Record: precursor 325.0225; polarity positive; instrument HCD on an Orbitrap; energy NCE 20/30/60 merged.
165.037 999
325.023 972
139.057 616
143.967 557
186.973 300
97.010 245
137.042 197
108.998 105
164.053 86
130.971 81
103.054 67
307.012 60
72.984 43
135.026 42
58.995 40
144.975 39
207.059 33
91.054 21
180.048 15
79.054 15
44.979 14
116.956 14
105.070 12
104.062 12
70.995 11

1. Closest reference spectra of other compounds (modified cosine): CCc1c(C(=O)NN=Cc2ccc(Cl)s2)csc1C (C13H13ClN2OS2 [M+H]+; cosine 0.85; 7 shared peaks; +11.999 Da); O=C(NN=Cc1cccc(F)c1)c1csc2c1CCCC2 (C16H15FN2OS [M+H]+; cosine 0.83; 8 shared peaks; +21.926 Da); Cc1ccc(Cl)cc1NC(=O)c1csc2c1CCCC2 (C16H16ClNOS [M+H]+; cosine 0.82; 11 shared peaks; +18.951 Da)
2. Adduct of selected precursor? [M+H]+
3. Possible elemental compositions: C13H15Cl2FO2S (-0.5 ppm), C14H13ClN2OS2 (-1.7 ppm), C14H5ClN6O2 (-3.2 ppm), C7H4F4N8OS (-3.9 ppm); 59 CHNOPSFCl formulas within 5 ppm
4. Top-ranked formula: C14H13ClN2OS2
5. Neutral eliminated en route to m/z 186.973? C8H10S
6. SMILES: O=C(NN=Cc1ccc(Cl)s1)c1csc2c1CCCC2
7. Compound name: N'-[(5-chloro-2-thienyl)methylene]-4,5,6,7-tetrahydro-1-benzothiophene-3-carbohydrazide
